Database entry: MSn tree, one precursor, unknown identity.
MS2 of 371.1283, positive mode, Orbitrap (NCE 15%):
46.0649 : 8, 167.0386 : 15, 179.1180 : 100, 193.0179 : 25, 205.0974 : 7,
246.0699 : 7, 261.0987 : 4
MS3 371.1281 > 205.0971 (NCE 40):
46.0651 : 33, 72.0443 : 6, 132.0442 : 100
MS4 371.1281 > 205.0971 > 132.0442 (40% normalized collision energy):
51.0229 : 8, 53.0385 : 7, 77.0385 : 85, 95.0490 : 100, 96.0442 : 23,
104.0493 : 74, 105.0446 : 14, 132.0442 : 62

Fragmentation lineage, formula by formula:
C17H19N6O2S+ -(C6H6N4S)-> C11H13N2O2+ -(C3H7NO)-> C8H6NO+
Which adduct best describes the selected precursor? [M+H]+. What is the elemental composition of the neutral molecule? C17H18N6O2S. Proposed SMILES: CN(C)C(=O)Cc1ccccc1NC(=O)Nc1cn[nH]c1-c1nccs1.
